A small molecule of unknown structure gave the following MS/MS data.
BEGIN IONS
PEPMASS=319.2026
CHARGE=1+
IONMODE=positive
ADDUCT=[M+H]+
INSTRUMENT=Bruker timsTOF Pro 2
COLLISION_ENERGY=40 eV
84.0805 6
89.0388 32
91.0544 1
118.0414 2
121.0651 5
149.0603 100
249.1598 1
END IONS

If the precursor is [M+H]+, then M = 319.2026 - 1.0073 = 318.1953 Da.
18 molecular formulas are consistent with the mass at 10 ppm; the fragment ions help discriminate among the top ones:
C11H26N8OS +0.9 ppm, 77%
C18H26N2O3 +3.1 ppm, 100%
C13H27ClN6O +5.8 ppm, 74%
Of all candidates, C18H26N2O3 explains the product ions best (+3.1 ppm, RDBE 7).
Fragment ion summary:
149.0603 C9H9O2+, loss of C9H18N2O
121.0651 C8H9O+, loss of C10H18N2O2
89.0388 C7H5+, loss of C11H22N2O3
84.0805 C5H10N+, loss of C13H17NO3; tetrahydropyridinium (piperidine type)
Assign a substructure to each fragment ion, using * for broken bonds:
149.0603 *C(=O)c1ccc(COC)cc1
121.0651 *c1ccc(COC)cc1
89.0388 *Cc1ccc(*)cc1
84.0805 *C1CCN(*)CC1
The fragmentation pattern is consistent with COCc1ccc(C(=O)NC2CCN(C(=O)C(C)C)CC2)cc1, formula C18H26N2O3.
